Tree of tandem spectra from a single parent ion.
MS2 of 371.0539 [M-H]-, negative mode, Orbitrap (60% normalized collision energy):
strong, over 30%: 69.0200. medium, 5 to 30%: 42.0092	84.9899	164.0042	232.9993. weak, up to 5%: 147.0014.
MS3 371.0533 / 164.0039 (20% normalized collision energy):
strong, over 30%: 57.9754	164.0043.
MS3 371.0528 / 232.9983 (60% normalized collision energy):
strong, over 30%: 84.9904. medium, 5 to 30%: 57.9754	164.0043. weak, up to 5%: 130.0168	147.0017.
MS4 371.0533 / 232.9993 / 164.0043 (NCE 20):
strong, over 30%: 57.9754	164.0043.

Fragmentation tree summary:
C13H10F3N6O2S-, minus C2H7FN4O2 gives C11H3F2N2S-
FORMULA: C13H11F3N6O2S
SMILES: O=C(CCCn1cnnn1)Nc1nc2ccc(OC(F)(F)F)cc2s1
